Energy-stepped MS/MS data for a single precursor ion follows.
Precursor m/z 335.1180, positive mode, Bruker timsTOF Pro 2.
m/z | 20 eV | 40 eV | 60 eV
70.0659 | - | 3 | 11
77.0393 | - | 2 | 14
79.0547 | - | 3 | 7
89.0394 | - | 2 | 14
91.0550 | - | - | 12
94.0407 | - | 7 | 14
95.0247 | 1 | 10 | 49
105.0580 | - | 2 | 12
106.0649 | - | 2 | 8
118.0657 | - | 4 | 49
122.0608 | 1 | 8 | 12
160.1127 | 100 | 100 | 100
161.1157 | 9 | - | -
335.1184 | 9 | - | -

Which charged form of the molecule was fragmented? [M+H]+. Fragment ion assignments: 118.0657 C8H8N+, 105.0580 C7H7N+, 95.0247 C4H3N2O+, 94.0407 C4H4N3+, 91.0550 C7H7+, 89.0394 C7H5+, 77.0393 C6H5+, 70.0659 C4H8N+. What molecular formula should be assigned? C15H18N4O3S. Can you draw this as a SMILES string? O=C(NCc1ccc(S(=O)(=O)N2CCCC2)cc1)c1cc[nH]n1.
